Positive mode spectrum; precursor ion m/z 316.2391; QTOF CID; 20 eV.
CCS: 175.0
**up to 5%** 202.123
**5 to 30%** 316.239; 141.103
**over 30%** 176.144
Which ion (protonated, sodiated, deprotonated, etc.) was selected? [M+H]+
Exact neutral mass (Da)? 315.2311
Formula: C19H29N3O
For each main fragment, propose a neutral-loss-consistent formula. 176.144 C12H18N+, 141.103 C7H13N2O+
Canonical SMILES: CC1(c2ccccc2)CCCN(C(=O)NCC2CCNCC2)C1
